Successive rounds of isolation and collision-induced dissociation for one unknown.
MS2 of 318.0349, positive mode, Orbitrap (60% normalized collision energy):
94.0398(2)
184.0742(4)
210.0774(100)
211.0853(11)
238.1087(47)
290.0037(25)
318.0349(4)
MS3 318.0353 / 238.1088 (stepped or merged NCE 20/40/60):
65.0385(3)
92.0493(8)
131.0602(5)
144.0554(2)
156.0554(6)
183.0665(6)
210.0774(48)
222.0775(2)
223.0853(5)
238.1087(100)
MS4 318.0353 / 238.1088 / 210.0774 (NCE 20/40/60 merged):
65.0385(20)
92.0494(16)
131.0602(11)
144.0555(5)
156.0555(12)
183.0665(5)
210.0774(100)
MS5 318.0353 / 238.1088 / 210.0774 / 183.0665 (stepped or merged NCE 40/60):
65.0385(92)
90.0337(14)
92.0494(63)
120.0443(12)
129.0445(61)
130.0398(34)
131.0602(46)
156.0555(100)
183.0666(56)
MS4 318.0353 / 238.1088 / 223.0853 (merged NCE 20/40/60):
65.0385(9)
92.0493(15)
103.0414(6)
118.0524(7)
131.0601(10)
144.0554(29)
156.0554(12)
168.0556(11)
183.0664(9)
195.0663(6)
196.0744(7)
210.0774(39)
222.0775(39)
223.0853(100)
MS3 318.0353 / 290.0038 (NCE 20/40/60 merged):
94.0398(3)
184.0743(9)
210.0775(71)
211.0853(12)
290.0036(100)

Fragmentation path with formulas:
C13H13BrN5+, minus BrH gives C13H12N5+, minus C2H4 gives C11H8N5+, minus CHN gives C10H7N4+
C13H13BrN5+, minus BrH gives C13H12N5+, minus CH3 gives C12H9N5+
C13H13BrN5+, minus C2H4 gives C11H9BrN5+
adduct: [M+H]+
formula: C13H12BrN5
smiles: CCn1cnc2c(Nc3cccc(Br)c3)ncnc21
